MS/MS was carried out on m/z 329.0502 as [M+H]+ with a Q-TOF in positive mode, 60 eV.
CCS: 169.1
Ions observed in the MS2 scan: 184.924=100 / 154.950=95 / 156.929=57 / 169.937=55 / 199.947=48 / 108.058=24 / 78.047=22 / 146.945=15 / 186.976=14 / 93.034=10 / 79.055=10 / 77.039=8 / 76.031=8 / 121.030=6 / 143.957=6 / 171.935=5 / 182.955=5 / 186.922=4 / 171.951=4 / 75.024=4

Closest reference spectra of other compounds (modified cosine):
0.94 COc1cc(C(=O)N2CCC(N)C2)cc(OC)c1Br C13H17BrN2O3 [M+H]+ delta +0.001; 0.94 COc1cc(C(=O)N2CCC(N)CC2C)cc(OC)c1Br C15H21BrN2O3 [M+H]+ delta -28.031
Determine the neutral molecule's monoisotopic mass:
328.0423
Proposed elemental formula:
C13H17BrN2O3
Top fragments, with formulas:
199.947 C7H5BrO2+, 169.937 C6H3BrO+, 154.950 C6H4Br+
In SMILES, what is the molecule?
COc1cc(C(=O)N2CCNCC2)cc(OC)c1Br
